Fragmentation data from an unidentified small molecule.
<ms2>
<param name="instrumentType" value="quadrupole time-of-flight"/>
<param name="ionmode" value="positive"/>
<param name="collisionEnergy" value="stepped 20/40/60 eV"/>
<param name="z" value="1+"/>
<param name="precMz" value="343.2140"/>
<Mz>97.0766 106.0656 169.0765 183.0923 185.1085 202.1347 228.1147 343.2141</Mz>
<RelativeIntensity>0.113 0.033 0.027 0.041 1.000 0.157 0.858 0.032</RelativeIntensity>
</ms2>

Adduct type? [M+H]+. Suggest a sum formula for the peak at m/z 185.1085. C12H13N2+. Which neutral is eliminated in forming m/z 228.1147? C6H13NO. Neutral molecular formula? C19H26N4O2. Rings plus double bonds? 9. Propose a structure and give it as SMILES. c1cnc(CC(NC(=O)NC2(CO)CCCC2)c2ccccc2)n1C.
